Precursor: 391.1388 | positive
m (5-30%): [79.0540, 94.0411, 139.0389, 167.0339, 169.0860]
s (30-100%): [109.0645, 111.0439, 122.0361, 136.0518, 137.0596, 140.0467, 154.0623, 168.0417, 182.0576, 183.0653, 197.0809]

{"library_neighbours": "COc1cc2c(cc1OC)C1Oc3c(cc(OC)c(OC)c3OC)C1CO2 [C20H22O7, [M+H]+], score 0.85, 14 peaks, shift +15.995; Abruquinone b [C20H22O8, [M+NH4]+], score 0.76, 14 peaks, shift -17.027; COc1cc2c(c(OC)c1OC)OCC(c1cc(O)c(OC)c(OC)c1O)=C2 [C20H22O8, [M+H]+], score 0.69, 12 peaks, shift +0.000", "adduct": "[M+H]+", "neutral_mass": "390.1315", "formula": "C20H22O8", "fragments": "154.0623 C8H10O3+; 140.0467 C7H8O3+; 137.0596 C8H9O2+; 136.0518 C8H8O2+; 109.0645 C7H9O+", "name": "challenge-224", "smiles": "COc1cc2c(c(OC)c1OC)OCC1c3cc(O)c(OC)c(OC)c3OC21", "instrument": "Orbitrap ID-X", "collision_energy": "60% (normalized)"}
